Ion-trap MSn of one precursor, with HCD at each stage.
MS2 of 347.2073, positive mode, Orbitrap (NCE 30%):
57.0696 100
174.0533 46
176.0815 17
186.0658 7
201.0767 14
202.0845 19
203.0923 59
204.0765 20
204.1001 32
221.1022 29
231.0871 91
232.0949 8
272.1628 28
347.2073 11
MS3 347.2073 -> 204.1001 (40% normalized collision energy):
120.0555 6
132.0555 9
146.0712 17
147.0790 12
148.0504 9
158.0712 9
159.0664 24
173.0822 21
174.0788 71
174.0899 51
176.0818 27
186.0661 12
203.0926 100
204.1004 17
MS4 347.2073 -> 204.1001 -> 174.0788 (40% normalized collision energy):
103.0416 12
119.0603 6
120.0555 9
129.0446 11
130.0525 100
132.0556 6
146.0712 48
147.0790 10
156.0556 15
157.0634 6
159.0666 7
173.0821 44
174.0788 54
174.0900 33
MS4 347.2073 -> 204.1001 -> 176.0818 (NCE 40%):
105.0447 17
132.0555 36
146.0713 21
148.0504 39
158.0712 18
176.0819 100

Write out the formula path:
C18H27N4O3+ -(C8H15O2)-> C10H12N4O+ -(H2N2)-> C10H10N2O+
C18H27N4O3+ -(C8H15O2)-> C10H12N4O+ -(CH2N)-> C9H10N3O+
Adduct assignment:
[M+H]+
Molecular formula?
C18H26N4O3
Best-matching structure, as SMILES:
CCCCC(CC)C(=O)Nc1ccc(N2CCOCC2)c2nonc12
Name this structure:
2-ethyl-N-[7-(4-morpholinyl)-2,1,3-benzoxadiazol-4-yl]hexanamide
